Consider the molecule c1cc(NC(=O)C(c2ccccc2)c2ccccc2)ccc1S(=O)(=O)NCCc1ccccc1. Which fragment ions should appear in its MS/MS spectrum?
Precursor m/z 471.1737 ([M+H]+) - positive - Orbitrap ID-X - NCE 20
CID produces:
105.069 = 0.38 "C8H9+"; 120.080 = 0.11 "C8H10N+"; 156.011 = 0.26 "C6H6NO2S+"; 350.084 = 1.00 "C20H16NO3S+"; 471.173 = 0.40 "C28H27N2O3S+"
